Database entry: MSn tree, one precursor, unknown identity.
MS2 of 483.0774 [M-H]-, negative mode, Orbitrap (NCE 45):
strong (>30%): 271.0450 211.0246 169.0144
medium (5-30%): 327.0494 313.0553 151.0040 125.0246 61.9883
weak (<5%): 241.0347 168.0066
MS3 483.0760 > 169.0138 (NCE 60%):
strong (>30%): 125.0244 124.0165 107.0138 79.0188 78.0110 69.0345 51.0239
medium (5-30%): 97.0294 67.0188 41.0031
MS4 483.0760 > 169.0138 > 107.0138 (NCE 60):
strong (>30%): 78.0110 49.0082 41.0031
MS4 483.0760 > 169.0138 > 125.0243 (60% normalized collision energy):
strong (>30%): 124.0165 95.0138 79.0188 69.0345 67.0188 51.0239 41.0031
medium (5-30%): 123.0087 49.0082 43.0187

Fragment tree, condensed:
C20H19O14- -(C13H14O9)-> C7H5O5- -(CH2O3)-> C6H3O2-
C20H19O14- -(C13H14O9)-> C7H5O5- -(CO2)-> C6H5O3-
Question: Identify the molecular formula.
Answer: C20H20O14
Question: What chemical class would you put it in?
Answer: Phenylpropanoids and polyketides / Tannins
Question: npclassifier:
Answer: Shikimates and Phenylpropanoids > Phenolic acids (C6-C1) > Gallotannins
Question: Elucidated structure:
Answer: C(OC(=O)c1cc(O)c(O)c(O)c1)C1OC(OC(=O)c2cc(O)c(O)c(O)c2)C(O)C(O)C1O
Question: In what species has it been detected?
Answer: Phyllanthus emblica, Terminalia chebula, Vachellia tortilis, Vachellia nilotica and others
